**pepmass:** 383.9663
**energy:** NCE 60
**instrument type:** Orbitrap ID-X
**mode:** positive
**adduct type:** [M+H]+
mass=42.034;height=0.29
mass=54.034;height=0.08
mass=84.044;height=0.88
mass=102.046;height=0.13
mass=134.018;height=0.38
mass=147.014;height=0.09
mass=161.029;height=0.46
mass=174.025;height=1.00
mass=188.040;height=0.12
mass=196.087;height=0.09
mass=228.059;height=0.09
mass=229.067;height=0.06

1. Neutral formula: C13H10IN3OS
2. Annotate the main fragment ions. 188.040 C10H8N2S+, 174.025 C9H6N2S+, 161.029 C9H7NS+, 84.044 C4H6NO+, 42.034 C2H4N+
3. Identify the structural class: Organoheterocyclic compounds > Azoles > Thiazoles
4. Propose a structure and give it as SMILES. CC1=NN(c2nc(-c3ccc(I)cc3)cs2)C(=O)C1
